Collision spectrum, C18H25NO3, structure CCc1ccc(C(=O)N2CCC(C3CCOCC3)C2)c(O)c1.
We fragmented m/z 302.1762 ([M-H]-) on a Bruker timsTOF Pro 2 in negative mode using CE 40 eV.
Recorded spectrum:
strong (>30%): 302.175 [C18H24NO3-]
medium (5-30%): 106.042 [C7H6O-] 121.066 [C8H9O-] 130.042 [C9H6O-] 134.038 [C8H6O2-] 148.052 [C9H8O2-] 149.060 [C9H9O2-] 164.070 [C9H10NO2-]
Collision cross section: 251.9
